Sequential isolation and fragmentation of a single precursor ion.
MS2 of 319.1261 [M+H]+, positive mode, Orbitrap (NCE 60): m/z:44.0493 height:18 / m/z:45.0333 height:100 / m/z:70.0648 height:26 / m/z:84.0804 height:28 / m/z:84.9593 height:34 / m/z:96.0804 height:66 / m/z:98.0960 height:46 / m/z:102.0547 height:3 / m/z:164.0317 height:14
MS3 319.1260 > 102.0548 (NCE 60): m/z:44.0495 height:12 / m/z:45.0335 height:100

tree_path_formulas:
C14H18F3N2O3+ -(C10H10F3NO)-> C4H8NO2+
What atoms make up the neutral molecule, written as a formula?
C14H17F3N2O3
What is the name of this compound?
2-methoxy-1-[3-({[6-(trifluoromethyl)pyridin-2-yl]oxy}methyl)pyrrolidin-1-yl]ethan-1-one
Can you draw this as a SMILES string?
O(C)CC(=O)N1CCC(COc2cccc(C(F)(F)F)n2)C1
